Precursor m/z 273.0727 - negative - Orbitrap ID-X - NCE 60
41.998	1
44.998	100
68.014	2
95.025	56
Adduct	[M+HCOO]-
Formula	C9H12N2O5
Class	Pyrimidine nucleosides
Smiles	O=c1ncccn1C1OC(CO)C(O)C1O
Name	Zebularine
